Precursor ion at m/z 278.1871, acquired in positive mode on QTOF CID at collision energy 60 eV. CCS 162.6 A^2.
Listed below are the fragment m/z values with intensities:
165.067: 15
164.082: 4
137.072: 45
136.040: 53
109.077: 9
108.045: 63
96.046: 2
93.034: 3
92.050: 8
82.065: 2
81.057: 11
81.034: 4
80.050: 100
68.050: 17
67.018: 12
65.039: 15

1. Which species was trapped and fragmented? [M+H]+
2. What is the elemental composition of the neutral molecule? C15H23N3O2
3. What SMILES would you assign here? Cc1nn(C)c(=O)c(C(=O)N2CCCCCCC2)c1C
